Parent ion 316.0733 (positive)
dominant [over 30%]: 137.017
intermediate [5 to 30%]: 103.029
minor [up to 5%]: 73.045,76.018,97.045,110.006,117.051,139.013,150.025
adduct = [M+H]+
formula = C13H12F3N3OS
precursor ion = C13H13F3N3OS+
fragments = 137.017 C6H5N2S+; 97.045 C6H6F+
smiles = c1ccc2nc(C(=O)NC(C)(C3CC3)C(F)(F)F)sc2n1
instrument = Bruker timsTOF Pro 2
collision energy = 40 eV
ccs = 172.7
